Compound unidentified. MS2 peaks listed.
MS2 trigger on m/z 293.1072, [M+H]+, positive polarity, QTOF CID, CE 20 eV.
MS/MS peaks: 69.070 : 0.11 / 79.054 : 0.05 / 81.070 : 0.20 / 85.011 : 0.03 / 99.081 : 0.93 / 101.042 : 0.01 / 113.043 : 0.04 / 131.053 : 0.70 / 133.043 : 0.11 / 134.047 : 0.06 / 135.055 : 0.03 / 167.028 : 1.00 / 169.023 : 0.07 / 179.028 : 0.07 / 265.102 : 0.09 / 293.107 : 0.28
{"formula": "C13H16N4O2S", "smiles": "Oc1ccc(-n2nnnc2SCC2CCOCC2)cc1"}
